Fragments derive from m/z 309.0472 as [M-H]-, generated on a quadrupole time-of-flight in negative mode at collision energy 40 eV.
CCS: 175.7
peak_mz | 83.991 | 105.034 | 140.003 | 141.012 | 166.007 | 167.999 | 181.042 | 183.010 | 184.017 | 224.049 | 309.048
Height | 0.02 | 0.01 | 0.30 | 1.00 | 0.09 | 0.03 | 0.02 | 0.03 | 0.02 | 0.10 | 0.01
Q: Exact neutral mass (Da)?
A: 310.0543
Q: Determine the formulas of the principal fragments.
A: 224.049 C11H11ClNO2-; 167.999 C8H5ClO2-; 166.007 C8H5ClNO-; 141.012 C7H6ClO-; 140.003 C7H5ClO-
Q: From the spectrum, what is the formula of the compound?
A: C14H15ClN2O2S
Q: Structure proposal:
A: c1(C(=O)NC(C)(C)c2nccs2)cc(Cl)c(O)cc1C
